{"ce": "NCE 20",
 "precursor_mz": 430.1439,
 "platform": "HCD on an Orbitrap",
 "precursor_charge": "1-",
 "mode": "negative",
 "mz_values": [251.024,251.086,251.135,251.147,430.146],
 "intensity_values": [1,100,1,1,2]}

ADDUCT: [M-H]-
NEUTRAL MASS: 431.1515
CANDIDATE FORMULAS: C21H25N3O5S (-0.7 ppm), C24H30ClNS2 (+0.8 ppm), C22H26FN3OS2 (+2.4 ppm), C17H18F5N7O (+4.4 ppm); 93 CHNOPSFCl formulas within 5 ppm
FORMULA: C21H25N3O5S
PRECURSOR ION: C21H24N3O5S-
FRAGMENTS: 251.086 C12H15N2O2S-
GROUPS: methoxy, sulfonamide, urea, benzene ring, piperidine, pyrrolidine
SMILES: COc1cc(NC(=O)N2CC3CC2CC3NS(=O)(=O)c2ccccc2)cc(OC)c1
